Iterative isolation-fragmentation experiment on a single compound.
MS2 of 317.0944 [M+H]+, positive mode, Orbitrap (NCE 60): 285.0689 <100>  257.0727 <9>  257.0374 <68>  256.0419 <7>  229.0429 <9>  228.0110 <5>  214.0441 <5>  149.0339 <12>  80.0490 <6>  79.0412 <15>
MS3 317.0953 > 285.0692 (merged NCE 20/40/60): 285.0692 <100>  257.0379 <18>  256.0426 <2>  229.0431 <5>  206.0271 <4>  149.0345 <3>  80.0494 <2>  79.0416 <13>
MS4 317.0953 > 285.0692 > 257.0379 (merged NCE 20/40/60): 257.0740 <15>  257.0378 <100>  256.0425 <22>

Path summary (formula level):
C16H17N2O3S+ -(CH4O)-> C15H13N2O2S+ -(C2H4)-> C13H9N2O2S+
{"formula": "C16H16N2O3S", "smiles": "COC(=O)c1c(NC(=O)c2ccncc2)sc2c1CCCC2"}
